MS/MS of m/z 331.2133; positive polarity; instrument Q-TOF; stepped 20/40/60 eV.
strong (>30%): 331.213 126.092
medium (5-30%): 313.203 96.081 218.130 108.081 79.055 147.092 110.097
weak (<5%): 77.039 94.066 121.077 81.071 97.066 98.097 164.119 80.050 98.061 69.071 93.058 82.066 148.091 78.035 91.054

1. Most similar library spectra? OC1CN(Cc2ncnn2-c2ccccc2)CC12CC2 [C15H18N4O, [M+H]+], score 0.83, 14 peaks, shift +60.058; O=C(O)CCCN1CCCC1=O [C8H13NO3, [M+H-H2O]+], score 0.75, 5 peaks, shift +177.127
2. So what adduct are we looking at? [M+H]+
3. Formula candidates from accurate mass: C9H28FN8O2P (+1.0 ppm), C18H26N4O2 (+1.4 ppm), C13H29F3N4S (-1.5 ppm), C18H34OS2 (+2.8 ppm), C18H31FO2S (+9.5 ppm); 20 CHNOPSFCl formulas within 10 ppm
4. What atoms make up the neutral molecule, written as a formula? C18H26N4O2
5. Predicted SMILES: O=C(CCN1CC(O)C2(CC2)C1)N1CCN(c2ccccn2)CC1
6. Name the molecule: 3-{7-hydroxy-5-azaspiro[2.4]heptan-5-yl}-1-[4-(pyridin-2-yl)piperazin-1-yl]propan-1-one
